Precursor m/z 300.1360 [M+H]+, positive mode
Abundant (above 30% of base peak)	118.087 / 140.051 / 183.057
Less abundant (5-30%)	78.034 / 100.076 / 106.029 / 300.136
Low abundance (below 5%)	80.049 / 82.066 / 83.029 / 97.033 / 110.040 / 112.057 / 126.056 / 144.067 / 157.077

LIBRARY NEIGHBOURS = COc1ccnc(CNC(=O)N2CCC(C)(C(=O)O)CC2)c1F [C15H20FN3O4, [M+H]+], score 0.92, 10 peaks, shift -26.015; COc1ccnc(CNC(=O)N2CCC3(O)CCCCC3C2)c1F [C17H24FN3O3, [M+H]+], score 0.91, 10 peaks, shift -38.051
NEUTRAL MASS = 299.1281
FORMULA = C13H18FN3O4
FRAGMENTS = 183.057 C8H8FN2O2+; 140.051 C7H7FNO+; 118.087 C5H12NO2+; 106.029 C6H4NO+; 100.076 C5H10NO+
GROUPS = alcohol, methoxy, urea, pyridine, pyrrolidine, aryl fluoride
SMILES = COc1ccnc(CNC(=O)N2CC(O)CC2CO)c1F
INSTRUMENT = Bruker timsTOF Pro 2
COLLISION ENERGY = 20/40/60 eV combined
CCS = 167.0
